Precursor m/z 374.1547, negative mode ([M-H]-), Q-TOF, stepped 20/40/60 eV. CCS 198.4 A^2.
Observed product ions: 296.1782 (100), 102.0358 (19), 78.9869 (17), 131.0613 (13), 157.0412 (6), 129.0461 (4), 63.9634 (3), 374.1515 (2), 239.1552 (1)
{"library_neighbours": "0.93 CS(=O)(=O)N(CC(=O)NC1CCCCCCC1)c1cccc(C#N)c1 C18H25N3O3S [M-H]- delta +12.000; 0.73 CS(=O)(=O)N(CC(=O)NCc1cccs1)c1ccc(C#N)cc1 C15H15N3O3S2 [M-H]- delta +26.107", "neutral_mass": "375.1617", "formula": "C19H25N3O3S", "fragments": "296.1782 C18H22N3O-, 102.0358 C7H4N-, 78.9869 CH3O2S-", "groups": "amide, aniline nitrogen, nitrile, sulfonamide, benzene ring", "smiles": "CC(NC(=O)CN(c1cccc(C#N)c1)S(C)(=O)=O)C1CC2CCC1C2"}
